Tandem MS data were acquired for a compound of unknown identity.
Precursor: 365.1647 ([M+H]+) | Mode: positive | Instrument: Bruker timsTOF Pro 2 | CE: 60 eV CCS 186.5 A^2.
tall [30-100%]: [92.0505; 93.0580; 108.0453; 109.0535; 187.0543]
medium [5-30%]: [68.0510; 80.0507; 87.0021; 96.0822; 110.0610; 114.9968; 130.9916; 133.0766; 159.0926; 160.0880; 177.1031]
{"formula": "C17H24N4O3S", "smiles": "CC(C)Cn1cnc(S(=O)(=O)N2CCC(OCc3ccncc3)C2)c1", "name": "4-{[(1-{[1-(2-methylpropyl)-1H-imidazol-4-yl]sulfonyl}pyrrolidin-3-yl)oxy]methyl}pyridine"}
